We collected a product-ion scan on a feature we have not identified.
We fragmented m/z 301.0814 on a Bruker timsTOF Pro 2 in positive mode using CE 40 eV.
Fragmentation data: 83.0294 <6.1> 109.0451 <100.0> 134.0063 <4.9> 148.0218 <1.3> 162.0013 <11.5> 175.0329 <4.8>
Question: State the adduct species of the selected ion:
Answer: [M+H]+
Question: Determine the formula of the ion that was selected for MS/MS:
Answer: C16H14FN2OS+
Question: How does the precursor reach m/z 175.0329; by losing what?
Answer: C7H7FO
Question: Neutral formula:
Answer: C16H13FN2OS
Question: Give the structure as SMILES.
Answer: CN(Cc1cccc(F)c1)C(=O)c1ccc2ncsc2c1
Question: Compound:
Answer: N-[(3-fluorophenyl)methyl]-N-methyl-1,3-benzothiazole-6-carboxamide
